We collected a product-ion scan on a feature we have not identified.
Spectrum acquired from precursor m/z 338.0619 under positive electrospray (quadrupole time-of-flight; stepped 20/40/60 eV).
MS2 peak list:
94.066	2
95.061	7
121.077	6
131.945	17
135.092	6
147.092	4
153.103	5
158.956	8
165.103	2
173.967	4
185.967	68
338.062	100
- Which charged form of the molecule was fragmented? [M+H]+
- Neutral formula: C13H16BrN5O
- Double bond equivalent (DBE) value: 8
- SMILES: Cn1cc(C2CN(c3ncncc3Br)CC2CO)cn1
